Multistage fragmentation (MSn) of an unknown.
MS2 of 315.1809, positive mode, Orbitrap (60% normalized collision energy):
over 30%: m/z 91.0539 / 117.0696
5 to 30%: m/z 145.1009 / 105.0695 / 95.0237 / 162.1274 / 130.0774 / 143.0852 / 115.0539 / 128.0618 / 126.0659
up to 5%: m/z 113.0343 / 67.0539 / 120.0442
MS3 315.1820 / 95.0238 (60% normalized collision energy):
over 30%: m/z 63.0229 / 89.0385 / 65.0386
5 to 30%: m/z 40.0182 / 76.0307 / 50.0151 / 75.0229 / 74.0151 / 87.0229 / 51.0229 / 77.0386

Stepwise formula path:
C17H23N4O2+, minus C13H20N2O gives C4H3N2O+
- What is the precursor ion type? [M+H]+
- What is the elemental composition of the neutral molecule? C17H22N4O2
- SMILES: COc1nn(C)cc1NC(=O)N1CCC(Cc2ccccc2)C1
